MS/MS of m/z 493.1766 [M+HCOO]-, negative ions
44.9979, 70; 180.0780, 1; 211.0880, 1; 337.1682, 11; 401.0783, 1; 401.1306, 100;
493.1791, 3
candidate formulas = C21H28N4O5S (+0.8 ppm), C18H35ClFO7P (-2.0 ppm), C22H24N8OS (-2.2 ppm), C19H31ClFN4O3P (-5.0 ppm); 106 CHNOPSFCl formulas within 5 ppm
formula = C21H28N4O5S
groups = ester, sulfonamide, urea, benzene ring, piperidine
name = ETHYL N-({1-[4-METHYL-5-(4-METHYLPHENYL)-1,1-DIOXIDO-3-ISOTHIAZOLYL]-4-PIPERIDINYL}CARBAMOYL)GLYCINATE
smiles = CCOC(=O)CNC(=O)NC1CCN(C2=NS(=O)(=O)C(c3ccc(C)cc3)=C2C)CC1
instrument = Orbitrap ID-X
collision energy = NCE 20
